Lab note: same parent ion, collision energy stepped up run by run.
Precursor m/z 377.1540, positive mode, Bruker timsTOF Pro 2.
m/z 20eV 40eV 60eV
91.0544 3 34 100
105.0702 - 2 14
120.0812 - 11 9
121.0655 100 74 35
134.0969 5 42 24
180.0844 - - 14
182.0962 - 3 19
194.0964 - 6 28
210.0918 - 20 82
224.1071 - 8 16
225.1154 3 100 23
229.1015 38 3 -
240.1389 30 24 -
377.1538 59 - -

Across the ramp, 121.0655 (C8H9O+) is the base peak at the low end and 91.0544 (C7H7+) at the high end.
{"adduct": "[M+H]+", "fragments": "240.1389 C16H18NO+; 224.1071 C15H14NO+; 134.0969 C9H12N+; 121.0655 C8H9O+; 120.0812 C8H10N+; 105.0702 C8H9+; 91.0544 C7H7+", "formula": "C19H24N2O4S", "smiles": "COc1ccccc1CC(=O)Nc1cc(S(=O)(=O)N(C)C)cc(C)c1C"}
